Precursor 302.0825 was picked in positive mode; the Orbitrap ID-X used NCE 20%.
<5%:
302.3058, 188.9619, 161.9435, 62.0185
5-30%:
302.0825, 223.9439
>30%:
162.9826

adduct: [M+H]+
formula: C13H17Cl2N3O
fragments: 162.9826 C5H5Cl2N2+
rdbe: 6
smiles: O=C(Nc1cc(Cl)nc(Cl)c1)NC1CCCCCC1
